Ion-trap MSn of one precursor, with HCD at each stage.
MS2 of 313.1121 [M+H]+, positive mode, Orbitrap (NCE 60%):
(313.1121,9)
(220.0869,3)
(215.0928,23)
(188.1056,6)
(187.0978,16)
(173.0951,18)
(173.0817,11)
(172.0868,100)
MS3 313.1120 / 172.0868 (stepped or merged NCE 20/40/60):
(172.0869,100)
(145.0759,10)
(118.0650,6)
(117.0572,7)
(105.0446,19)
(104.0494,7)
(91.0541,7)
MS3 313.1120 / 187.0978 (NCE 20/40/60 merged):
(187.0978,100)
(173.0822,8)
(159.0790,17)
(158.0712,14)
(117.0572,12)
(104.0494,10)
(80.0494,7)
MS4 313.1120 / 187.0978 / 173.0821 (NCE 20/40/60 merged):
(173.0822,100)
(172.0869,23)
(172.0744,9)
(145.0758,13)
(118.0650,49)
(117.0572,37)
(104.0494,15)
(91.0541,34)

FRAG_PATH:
C16H17N4OS+, minus C6H7NOS gives C10H10N3+
C16H17N4OS+, minus C6H6OS gives C10H11N4+, minus CH2 gives C9H9N4+
{"formula": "C16H16N4OS", "smiles": "Cn1nc(-c2ccncc2)cc1CNC(=O)Cc1cccs1"}
